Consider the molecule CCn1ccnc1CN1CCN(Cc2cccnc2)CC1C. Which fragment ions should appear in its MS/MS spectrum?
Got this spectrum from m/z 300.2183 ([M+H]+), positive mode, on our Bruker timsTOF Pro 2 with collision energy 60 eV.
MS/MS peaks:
strong (>30%): 81.046 [C4H5N2+] 92.050 [C6H6N+] 97.077 [C5H9N2+] 109.077 [C6H9N2+]
medium (5-30%): 84.082 [C5H10N+] 106.066 [C7H8N+] 112.100 [C6H12N2+] 147.092 [C9H11N2+] 174.103 [C10H12N3+] 189.128 [C11H15N3+]
weak (<5%): 82.055 [C4H6N2+] 94.066 [C6H8N+] 111.094 [C6H11N2+] 118.066 [C8H8N+] 120.082 [C8H10N+] 131.062 [C8H7N2+] 132.070 [C8H8N2+] 145.077 [C9H9N2+] 146.086 [C9H10N2+] 159.093 [C10H11N2+]
